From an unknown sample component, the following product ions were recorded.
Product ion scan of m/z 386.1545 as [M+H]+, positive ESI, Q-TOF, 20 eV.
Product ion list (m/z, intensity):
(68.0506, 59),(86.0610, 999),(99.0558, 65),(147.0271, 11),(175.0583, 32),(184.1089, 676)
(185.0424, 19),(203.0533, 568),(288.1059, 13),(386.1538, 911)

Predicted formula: C20H23N3O3S. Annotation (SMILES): CCc1nnc(C2CC(O)CN2C(=O)CCCc2csc3ccccc23)o1. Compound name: 4-(1-benzothiophen-3-yl)-1-[(2R,4R)-2-(5-ethyl-1,3,4-oxadiazol-2-yl)-4-hydroxypyrrolidin-1-yl]butan-1-one.
